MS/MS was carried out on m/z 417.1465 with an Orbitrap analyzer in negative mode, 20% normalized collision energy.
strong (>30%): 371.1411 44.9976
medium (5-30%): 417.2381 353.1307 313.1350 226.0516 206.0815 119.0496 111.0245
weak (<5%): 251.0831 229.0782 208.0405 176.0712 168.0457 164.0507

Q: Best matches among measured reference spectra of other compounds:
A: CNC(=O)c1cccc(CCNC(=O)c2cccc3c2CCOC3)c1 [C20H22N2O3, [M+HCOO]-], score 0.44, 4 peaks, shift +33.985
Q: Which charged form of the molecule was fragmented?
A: [M+HCOO]-
Q: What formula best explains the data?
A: C20H21FN2O4
Q: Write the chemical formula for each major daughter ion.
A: 371.1411 C20H20FN2O4-; 353.1307 C20H18FN2O3-; 176.0712 C10H10NO2-; 119.0496 C8H7O-
Q: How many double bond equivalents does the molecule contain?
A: 11
Q: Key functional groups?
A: amide, benzene ring, morpholine, aryl fluoride
Q: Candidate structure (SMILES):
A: O=C(COc1ccc(F)cc1)NCC(=O)N1CCOC(c2ccccc2)C1
